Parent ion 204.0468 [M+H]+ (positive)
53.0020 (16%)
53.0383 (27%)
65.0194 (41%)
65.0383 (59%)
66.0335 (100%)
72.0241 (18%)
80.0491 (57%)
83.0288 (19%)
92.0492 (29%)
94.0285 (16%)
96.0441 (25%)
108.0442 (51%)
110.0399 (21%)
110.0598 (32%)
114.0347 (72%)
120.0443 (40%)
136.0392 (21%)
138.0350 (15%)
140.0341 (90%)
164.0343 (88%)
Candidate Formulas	C8H7F2NO3 (+0.6 ppm), C6H9F4NS (+1.7 ppm), C11H9NOS (-4.7 ppm); 4 CHNOPSFCl formulas within 5 ppm
Formula	C8H7F2NO3
Fragments	164.0343 C8H6NO3+; 140.0341 C6H6NO3+; 108.0442 C6H6NO+; 80.0491 C5H6N+; 66.0335 C4H4N+
Smiles	O=C(O)c1ccn(CC(F)F)c(=O)c1
Instrument	Orbitrap ID-X
Collision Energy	NCE 60%
